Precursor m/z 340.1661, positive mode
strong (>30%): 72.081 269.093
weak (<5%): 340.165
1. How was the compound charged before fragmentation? [M+H]+
2. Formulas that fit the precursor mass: C19H21N3O3 (+1.6 ppm), C16H25ClF3NO (+3.4 ppm), C19H24ClF2N (+6.8 ppm); 44 CHNOPSFCl formulas within 10 ppm
3. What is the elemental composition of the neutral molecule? C19H21N3O3
4. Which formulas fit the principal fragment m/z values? 269.093 C15H13N2O3+; 72.081 C4H10N+
5. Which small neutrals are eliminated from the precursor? C4H9N (pyrrolidine) to 269.093
6. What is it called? N-[2-(pyrrolidine-1-carbonyl)phenyl]-4,5,6,7-tetrahydro-1,2-benzoxazole-3-carboxamide
7. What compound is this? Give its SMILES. C(=O)(c1ccccc1NC(=O)c1noc2c1CCCC2)N1CCCC1
8. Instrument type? Bruker timsTOF Pro 2
9. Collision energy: 20 eV
10. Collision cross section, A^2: 183.3
